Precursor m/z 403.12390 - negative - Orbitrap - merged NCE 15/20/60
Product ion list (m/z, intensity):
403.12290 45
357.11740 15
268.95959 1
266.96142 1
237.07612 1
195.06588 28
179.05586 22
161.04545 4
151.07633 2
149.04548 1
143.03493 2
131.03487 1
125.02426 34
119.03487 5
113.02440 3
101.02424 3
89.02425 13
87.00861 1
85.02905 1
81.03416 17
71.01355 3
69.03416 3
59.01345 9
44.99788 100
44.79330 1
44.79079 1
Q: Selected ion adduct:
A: [M+HCOO]-
Q: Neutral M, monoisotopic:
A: 358.1264
Q: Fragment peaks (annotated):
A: 357.11740 C16H21O9-, 195.06588 C10H11O4-, 179.05586 C6H11O6-, 125.02426 C6H5O3-, 89.02425 C3H5O3-, 81.03416 C5H5O-, 59.01345 C2H3O2-, 44.99788 CHO2-
Q: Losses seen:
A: CH2O2 (formic acid from the adduct) to 357.11740
Q: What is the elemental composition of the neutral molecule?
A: C16H22O9
Q: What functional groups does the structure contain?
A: lactone, alcohol, glycoside
Q: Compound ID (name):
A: Sweroside
Q: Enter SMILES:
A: C=CC1C(OC2OC(CO)C(O)C(O)C2O)OC=C2C(=O)OCCC21
